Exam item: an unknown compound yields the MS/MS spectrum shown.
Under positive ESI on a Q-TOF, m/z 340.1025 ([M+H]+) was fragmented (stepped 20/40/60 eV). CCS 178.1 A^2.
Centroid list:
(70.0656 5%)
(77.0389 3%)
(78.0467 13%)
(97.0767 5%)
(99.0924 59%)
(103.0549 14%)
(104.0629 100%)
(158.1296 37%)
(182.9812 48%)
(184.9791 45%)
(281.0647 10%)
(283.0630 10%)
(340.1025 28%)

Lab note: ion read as [M+H]+, so M = 340.1025 - 1.0073 = 339.0952 Da.
Allowing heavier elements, C15H22BrN3O fits at +1.8 ppm (RDBE 6).
The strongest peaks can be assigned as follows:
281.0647 C13H18BrN2+, loss of C2H5NO
182.9812 C8H8Br+, loss of C7H15N3O
158.1296 C7H16N3O+, loss of C8H7Br
104.0629 C8H8+, loss of C7H15BrN3O
103.0549 C8H7+, loss of C7H16BrN3O
99.0924 C5H11N2+, loss of C10H12BrNO
97.0767 C5H9N2+, loss of C10H14BrNO
78.0467 C6H6+, loss of C9H17BrN3O
70.0656 C4H8N+, loss of C11H15BrN2O
Annotated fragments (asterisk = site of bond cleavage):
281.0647 *CN1CCN(C(C)c2ccc(Br)cc2)CC1
182.9812 *C(C)c1ccc(Br)cc1
158.1296 *N1CCN(CCC(N)=O)CC1
104.0629 *c1ccc(C(*)C)cc1
The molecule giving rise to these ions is CC(c1ccc(Br)cc1)N1CCN(CCC(N)=O)CC1 (C15H22BrN3O).
Mirror-image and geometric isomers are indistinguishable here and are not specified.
